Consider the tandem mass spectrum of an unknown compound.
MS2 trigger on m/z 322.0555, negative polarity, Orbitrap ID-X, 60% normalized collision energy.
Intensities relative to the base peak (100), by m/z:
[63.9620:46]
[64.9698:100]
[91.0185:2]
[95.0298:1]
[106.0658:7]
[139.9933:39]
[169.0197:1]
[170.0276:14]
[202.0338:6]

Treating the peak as [M-H]- leaves a neutral of 322.0555 + 1.0073 = 323.0628 Da.
formula_candidates=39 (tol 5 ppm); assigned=C15H14FNO4S; error=+0.1 ppm; rdbe=9
Fragments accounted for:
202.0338 C8H9FNO2S-, loss of C7H4O2
170.0276 C7H8NO2S-, loss of C8H5FO2
139.9933 C6H4O2S-, loss of C9H9FNO2
106.0658 C7H8N-, loss of C8H5FO4S
64.9698 HO2S-, loss of C15H12FNO2
63.9620 O2S-, loss of C15H13FNO2
Substructures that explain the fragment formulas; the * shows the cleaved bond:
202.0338 *S(=O)(=O)N(C)Cc1ccc(F)cc1
170.0276 *c1ccc(S(=O)(=O)N(*)C)cc1
139.9933 *c1ccc(S(*)(=O)=O)cc1
Hence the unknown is CN(Cc1ccc(F)cc1)S(=O)(=O)c1ccc(C(=O)O)cc1, corresponding to C15H14FNO4S.
